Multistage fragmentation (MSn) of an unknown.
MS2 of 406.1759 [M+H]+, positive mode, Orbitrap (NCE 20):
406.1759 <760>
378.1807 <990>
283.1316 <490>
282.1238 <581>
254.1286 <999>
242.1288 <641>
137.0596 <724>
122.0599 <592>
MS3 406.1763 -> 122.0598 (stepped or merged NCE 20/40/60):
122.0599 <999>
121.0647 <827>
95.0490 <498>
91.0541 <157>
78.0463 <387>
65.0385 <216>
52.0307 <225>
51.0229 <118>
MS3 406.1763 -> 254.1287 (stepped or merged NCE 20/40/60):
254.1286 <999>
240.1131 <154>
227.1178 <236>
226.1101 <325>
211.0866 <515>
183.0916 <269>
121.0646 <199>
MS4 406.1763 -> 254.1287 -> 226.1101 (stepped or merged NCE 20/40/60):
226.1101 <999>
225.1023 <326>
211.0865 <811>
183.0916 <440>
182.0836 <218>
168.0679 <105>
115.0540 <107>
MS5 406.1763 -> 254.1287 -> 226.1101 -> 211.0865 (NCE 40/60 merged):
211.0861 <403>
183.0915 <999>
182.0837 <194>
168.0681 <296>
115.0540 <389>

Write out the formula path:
C23H24N3O4+ -(C16H16N2O3)-> C7H8NO+
C23H24N3O4+ -(C8H8O3)-> C15H16N3O+ -(CH2N)-> C14H14N2O+ -(CH3)-> C13H11N2O+
- Assigned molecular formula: C23H23N3O4
- Suggested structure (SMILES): COc1ccc(OCC(=O)Nc2c(C#N)c(C)c(C)n2-c2ccc(OC)cc2)cc1
- Substance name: N-[3-cyano-1-(4-methoxyphenyl)-4,5-dimethyl-1H-pyrrol-2-yl]-2-(4-methoxyphenoxy)acetamide
